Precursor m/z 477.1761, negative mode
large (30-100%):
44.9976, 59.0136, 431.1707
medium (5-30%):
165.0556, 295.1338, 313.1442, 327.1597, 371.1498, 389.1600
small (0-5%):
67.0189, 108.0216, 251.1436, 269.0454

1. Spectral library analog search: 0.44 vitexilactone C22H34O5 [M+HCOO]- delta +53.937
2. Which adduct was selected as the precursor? [M+HCOO]-
3. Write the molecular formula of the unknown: C23H28O8
4. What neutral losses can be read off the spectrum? CH2O2 (formic acid from the adduct) to 431.1707
5. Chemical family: Lipids and lipid-like molecules / Prenol lipids
6. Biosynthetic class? Terpenoids; Diterpenoids; Spongiane diterpenoids
7. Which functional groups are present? ester; lactone; ketone; methoxy; furan
8. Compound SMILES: COC(=O)C1CC(OC(C)=O)C(=O)C2C1(C)CCC1C(=O)OC(c3ccoc3)CC12C
9. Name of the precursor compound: Salvinorin A
10. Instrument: Orbitrap ID-X, MSn scans merged into one pseudo-MS2
11. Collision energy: stepped or merged NCE 15/20/40/60
